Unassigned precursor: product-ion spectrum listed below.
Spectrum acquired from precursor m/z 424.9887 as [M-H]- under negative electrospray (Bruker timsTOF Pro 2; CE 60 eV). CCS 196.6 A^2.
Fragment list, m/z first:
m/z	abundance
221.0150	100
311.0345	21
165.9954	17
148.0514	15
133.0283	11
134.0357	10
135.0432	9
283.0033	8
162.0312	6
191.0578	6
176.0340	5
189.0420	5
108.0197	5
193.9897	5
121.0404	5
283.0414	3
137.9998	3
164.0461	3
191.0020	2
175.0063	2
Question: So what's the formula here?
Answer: C16H12Cl2N4O4S
Question: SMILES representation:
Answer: O=C(O)CCc1nc2c(=O)[nH]c(SCc3c(Cl)cccc3Cl)nc2nc1O
Question: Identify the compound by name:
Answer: 3-(2-{[(2,6-dichlorophenyl)methyl]sulfanyl}-7-hydroxy-4-oxo-3,4-dihydropteridin-6-yl)propanoic acid
